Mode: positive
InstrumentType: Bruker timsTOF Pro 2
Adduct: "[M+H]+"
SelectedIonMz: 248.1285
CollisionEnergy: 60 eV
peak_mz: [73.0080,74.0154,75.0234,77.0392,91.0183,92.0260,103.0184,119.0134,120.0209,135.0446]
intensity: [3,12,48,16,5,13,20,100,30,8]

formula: C14H17NO3
smiles: CCN(C(=O)c1ccc(C(=O)OC)cc1)C1CC1
